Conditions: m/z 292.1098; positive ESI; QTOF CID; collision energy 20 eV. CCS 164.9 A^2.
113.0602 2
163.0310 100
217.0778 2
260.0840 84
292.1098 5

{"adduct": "[M+H]+", "neutral_mass": "291.1019", "candidate_formulas": "C14H14FN3O3 (+2.1 ppm), C11H19Cl2N5 (+2.7 ppm), C9H17N5O4S (+8.2 ppm); 36 CHNOPSFCl formulas within 10 ppm", "formula": "C14H14FN3O3", "precursor_ion": "C14H15FN3O3+", "smiles": "COC(=O)C1(CNC(=O)c2ccc3[nH]cnc3c2F)CC1"}
